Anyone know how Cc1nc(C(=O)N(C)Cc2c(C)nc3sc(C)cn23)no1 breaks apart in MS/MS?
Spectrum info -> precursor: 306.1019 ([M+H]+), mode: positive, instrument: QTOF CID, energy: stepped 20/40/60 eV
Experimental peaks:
165.049	100	C8H9N2S+
306.102	54	C13H16N5O2S+
150.067	16
153.049	9	C7H9N2S+
167.048	7
151.033	5	C7H7N2S+
221.086	5
139.033	5	C6H7N2S+
125.021	4	C4H3N3O2+
264.092	3	C11H14N5OS+
124.022	3
196.090	2	C9H14N3S+
83.024	2	C3H3N2O+
Ion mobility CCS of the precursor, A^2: 170.3
